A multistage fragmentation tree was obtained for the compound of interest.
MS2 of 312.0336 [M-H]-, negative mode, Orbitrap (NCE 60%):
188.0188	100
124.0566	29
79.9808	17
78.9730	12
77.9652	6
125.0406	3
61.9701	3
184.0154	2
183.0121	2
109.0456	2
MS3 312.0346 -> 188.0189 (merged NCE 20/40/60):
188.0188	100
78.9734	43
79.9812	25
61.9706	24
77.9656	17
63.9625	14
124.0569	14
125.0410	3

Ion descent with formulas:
C13H11FNO5S- -(C6H4O3)-> C7H7FNO2S-
Question: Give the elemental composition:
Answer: C13H12FNO5S
Question: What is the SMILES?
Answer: Cc1cc(F)ccc1S(=O)(=O)NCc1ccc(C(=O)O)o1
